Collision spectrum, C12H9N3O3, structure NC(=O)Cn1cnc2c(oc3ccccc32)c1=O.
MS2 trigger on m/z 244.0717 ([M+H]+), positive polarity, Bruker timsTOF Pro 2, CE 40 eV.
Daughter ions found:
m/z (Th) | Intensity | label
89.039 | 4 | 
104.050 | 4 | 
116.050 | 3 | 
132.045 | 8 | 
160.040 | 6 | 
169.041 | 7 | C10H5N2O+
170.026 | 10 | C10H4NO2+
187.051 | 100 | C10H7N2O2+
